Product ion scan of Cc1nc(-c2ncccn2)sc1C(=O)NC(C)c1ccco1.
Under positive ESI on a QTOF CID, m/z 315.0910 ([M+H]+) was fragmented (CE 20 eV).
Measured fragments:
315.091,"100"
247.064,"6"
223.047,"5"
221.050,"90"
204.023,"4"
178.043,"4"
134.097,"2"
95.049,"3"
